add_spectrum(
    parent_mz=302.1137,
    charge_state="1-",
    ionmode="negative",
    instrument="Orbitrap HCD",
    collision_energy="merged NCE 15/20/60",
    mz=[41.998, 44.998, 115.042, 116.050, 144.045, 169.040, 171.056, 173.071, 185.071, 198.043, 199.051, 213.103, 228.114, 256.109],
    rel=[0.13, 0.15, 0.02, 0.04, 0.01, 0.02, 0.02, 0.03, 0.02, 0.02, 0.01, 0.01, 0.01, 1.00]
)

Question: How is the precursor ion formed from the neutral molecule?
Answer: [M+HCOO]-
Question: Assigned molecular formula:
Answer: C14H15N3O2
Question: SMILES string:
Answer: O=C1CN(C(=O)c2ccc3cc[nH]c3c2)CCCN1
Question: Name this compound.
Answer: 4-(1H-indole-6-carbonyl)-1,4-diazepan-2-one
